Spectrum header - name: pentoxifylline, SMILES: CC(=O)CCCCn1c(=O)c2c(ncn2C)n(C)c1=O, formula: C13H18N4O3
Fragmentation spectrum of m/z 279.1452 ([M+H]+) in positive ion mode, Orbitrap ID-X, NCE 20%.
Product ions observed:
181.0723 100 C7H9N4O2+
99.0806 50 C6H11O+
279.1458 48 C13H19N4O3+
43.0180 10 C2H3O+
138.0665 6
156.0770 5
112.0871 4
